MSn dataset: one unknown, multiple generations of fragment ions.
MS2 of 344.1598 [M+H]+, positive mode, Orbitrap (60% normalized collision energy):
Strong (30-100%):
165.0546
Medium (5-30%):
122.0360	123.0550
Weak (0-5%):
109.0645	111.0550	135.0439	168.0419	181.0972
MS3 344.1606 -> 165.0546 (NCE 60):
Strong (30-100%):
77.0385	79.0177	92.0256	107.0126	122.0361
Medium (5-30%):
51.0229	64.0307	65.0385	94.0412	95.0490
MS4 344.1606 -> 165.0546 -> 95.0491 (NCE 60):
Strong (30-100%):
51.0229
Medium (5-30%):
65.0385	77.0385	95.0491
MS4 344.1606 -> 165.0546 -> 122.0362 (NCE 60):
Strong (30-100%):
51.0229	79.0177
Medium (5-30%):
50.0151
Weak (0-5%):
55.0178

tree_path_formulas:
C18H22N3O4+ -(C9H13N3O)-> C9H9O3+ -(C3H2O2)-> C6H7O+
C18H22N3O4+ -(C9H13N3O)-> C9H9O3+ -(C2H3O)-> C7H6O2+
Give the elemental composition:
C18H21N3O4
Proposed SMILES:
COc1ccc(C(=O)N2CC(Cn3nc(C)ccc3=O)C2)c(OC)c1
